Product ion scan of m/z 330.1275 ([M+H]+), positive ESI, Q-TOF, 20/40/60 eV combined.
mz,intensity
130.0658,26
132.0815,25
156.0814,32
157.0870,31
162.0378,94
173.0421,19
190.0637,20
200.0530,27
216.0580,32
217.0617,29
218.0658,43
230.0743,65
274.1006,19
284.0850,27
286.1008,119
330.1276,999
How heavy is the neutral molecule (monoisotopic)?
329.1198
Neutral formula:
C17H19N3O2S
Major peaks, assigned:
286.1008 C15H16N3OS+; 230.0743 C12H12N3S+; 216.0580 C11H10N3S+
SMILES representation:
O=C1CCCc2cc(-c3csc(N4CCOCC4)n3)ccc2N1
